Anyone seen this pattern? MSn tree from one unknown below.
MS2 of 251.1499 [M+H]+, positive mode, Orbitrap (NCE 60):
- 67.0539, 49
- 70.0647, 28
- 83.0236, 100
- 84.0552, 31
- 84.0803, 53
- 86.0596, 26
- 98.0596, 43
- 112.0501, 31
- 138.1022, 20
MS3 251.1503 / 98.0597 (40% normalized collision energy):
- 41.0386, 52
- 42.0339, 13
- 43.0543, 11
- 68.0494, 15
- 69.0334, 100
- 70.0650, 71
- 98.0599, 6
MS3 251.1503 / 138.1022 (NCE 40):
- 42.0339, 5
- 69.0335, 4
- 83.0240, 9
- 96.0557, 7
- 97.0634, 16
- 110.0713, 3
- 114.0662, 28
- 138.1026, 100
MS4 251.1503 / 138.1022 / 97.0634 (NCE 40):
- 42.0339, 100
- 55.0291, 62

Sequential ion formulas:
C12H19N4O2+, minus C7H11N3O gives C5H8NO+
C12H19N4O2+, minus C5H7NO2 gives C7H12N3+, minus C3H5 gives C4H7N3+
{"formula": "C12H18N4O2", "smiles": "C1CC(=O)N(C2CCCN(c3nnc(C)o3)C2)C1"}
